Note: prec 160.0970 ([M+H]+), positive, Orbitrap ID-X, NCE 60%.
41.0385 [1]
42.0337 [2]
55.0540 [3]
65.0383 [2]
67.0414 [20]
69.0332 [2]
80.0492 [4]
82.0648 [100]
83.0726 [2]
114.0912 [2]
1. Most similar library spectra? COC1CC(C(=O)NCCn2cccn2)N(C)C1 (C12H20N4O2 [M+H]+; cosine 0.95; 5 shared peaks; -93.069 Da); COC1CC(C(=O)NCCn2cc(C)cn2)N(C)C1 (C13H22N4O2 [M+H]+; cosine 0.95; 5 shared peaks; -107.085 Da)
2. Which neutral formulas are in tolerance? C7H13NO3 (+1.1 ppm)
3. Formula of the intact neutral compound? C7H13NO3
4. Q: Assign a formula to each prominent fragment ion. 82.0648 C5H8N+, 80.0492 C5H6N+, 67.0414 C4H5N+, 55.0540 C4H7+
5. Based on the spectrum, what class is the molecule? Organic acids and derivatives > Carboxylic acids and derivatives
6. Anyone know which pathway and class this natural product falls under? Alkaloids > Ornithine alkaloids > Pyrrolidine alkaloids
7. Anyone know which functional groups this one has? carboxylic acid, methoxy, tertiary amine, pyrrolidine
8. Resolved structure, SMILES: COC1CC(C(=O)O)N(C)C1
9. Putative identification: (2S,4S)-4-Methoxy-1-methylpyrrolidine-2-carboxylic acid
10. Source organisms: Petiveria alliacea
